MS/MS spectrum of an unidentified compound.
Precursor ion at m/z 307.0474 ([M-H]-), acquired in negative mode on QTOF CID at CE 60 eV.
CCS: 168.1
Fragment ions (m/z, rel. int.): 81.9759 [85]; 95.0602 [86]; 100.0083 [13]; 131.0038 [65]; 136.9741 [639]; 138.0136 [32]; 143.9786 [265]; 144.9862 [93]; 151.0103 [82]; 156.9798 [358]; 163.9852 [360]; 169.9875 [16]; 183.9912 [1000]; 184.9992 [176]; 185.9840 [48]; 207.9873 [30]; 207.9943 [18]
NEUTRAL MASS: 308.0543
PRECURSOR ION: C13H9F2N4OS-
FRAGMENTS: 184.9992 C7H3F2N2S-, 183.9912 C7H2F2N2S-, 163.9852 C7HFN2S-, 144.9862 C7HN2S-, 95.0602 C5H7N2-
FORMULA: C13H10F2N4OS
RDBE: 10
GROUPS: amide; benzene ring; pyrazole; thiazole; aryl fluoride
SMILES: c12cc(F)c(F)cc1sc(NC(=O)c1cnn(C)c1C)n2
